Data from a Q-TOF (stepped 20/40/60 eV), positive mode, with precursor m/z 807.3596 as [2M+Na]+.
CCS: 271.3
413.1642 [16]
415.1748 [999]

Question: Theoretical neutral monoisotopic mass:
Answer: 392.1848
Question: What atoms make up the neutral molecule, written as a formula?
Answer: C22H24N4O3
Question: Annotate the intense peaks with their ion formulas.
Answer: 415.1748 C22H24N4NaO3+
